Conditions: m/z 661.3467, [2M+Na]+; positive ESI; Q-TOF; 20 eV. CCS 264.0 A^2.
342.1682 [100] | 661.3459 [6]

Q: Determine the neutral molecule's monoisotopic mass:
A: 319.1784
Q: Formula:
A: C18H25NO4
Q: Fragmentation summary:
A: 342.1682 C18H25NNaO4+
Q: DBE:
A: 7
